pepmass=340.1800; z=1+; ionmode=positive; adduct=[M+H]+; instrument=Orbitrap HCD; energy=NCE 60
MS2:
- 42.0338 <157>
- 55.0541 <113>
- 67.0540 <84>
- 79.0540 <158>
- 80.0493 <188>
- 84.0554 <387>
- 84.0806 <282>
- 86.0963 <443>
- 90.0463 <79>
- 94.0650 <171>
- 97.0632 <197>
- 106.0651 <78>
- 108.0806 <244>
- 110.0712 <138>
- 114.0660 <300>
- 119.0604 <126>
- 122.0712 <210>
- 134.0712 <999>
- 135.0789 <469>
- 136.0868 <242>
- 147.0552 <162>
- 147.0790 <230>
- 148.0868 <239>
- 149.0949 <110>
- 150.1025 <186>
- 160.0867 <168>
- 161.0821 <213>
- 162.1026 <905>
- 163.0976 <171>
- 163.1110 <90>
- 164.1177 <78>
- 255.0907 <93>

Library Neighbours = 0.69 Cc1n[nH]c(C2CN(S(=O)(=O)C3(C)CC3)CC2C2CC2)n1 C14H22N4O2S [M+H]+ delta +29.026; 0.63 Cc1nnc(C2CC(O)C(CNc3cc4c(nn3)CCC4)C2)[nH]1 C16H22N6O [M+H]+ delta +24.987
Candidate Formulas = C15H25N5O2S (-0.5 ppm), C16H31Cl2NO2 (-1.4 ppm), C15H22F5N3 (-2.0 ppm), C14H29NO6S (+3.4 ppm), C17H26ClN3O2 (+4.0 ppm); 15 CHNOPSFCl formulas within 5 ppm
Formula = C15H25N5O2S
Fragments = 162.1026 C9H12N3+, 135.0789 C7H9N3+, 134.0712 C7H8N3+
Diagnostic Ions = 84.0806 = tetrahydropyridinium (piperidine type)
Smiles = Cc1nc(C2CN(S(=O)(=O)N3CCCCC3)CC2C2CC2)n[nH]1
